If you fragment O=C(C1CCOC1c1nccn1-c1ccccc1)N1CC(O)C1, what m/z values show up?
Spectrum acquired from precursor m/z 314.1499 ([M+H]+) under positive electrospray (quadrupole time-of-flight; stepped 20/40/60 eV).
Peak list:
high (>30%)	241.098 314.151
mid (5-30%)	173.071 145.077 197.107 171.056 195.092 183.091
Ion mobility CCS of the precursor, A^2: 171.1
